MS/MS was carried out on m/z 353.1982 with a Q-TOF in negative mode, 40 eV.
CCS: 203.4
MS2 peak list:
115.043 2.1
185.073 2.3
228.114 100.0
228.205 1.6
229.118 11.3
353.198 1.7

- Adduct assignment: [M-H]-
- What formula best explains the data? C20H26N4O2
- SMILES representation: N1(C(=O)NC2CCCCC2)CCN(C(=O)c2ccc3[nH]ccc3c2)CC1
